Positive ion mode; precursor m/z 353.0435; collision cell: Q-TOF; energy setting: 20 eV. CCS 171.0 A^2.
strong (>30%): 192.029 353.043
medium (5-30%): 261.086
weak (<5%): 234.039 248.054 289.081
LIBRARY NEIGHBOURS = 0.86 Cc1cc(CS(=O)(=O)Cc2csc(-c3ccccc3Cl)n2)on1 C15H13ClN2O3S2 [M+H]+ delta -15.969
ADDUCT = [M+H]+
FORMULA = C15H13FN2O3S2
PRECURSOR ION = C15H14FN2O3S2+
SMILES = Cc1cc(CS(=O)(=O)Cc2csc(-c3ccc(F)cc3)n2)on1
